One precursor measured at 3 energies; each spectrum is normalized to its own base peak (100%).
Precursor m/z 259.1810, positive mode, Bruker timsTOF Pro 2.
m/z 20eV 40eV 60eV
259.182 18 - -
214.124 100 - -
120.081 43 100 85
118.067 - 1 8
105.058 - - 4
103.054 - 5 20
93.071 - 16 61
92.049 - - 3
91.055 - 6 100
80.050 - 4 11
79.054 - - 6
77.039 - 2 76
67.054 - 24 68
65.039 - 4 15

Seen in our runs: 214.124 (C14H16NO+) tops the low-energy scan, 91.055 (C7H7+) tops the high-energy scan.
{"adduct": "[M+H]+", "formula": "C16H22N2O", "smiles": "Cc1ccc(CN(C)C)cc1NC(=O)C1CC=CC1"}
